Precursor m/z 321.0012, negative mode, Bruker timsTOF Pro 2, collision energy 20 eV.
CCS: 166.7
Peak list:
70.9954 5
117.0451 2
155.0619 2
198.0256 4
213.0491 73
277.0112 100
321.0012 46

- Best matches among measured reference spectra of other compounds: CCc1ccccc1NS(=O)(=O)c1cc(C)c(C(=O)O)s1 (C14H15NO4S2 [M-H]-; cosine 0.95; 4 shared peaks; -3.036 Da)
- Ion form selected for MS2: [M-H]-
- Mass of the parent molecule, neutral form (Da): 322.0082
- Formula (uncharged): C13H10N2O4S2
- Annotated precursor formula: C13H9N2O4S2-
- Which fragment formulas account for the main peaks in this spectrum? 277.0112 C12H9N2O2S2-
- Top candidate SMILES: Cc1cc(S(=O)(=O)Nc2cccc(C#N)c2)sc1C(=O)O
